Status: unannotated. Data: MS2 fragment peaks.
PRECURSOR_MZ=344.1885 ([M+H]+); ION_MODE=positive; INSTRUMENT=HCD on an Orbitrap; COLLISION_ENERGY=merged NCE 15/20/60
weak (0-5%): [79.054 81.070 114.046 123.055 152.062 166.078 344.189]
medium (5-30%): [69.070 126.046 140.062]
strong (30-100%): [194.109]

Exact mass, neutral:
343.1808
Composition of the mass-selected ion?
C18H23FN5O+
Identify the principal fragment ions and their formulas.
194.109 C10H13FN3+; 140.062 C6H7FN3+; 126.046 C5H5FN3+
How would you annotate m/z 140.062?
C6H7FN3+
Neutral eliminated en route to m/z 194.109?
C8H10N2O
What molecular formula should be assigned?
C18H22FN5O
Unsaturation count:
10
What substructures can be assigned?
piperidine; pyrimidine; aryl fluoride
Any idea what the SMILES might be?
Fc1cncnc1N1CCC(COc2cc(C3CCC3)ncn2)CC1
